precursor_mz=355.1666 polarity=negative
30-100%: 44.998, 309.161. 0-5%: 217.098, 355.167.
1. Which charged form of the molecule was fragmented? [M+HCOO]-
2. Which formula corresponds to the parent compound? C19H22N2O2
3. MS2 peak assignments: 309.161 C19H21N2O2-
4. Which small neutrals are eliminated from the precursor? CH2O2 (formic acid from the adduct) to 309.161
5. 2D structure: O=C(Cc1ccccc1)NCCCNC(=O)Cc1ccccc1
6. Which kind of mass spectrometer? Orbitrap ID-X
7. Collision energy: 15% (normalized)
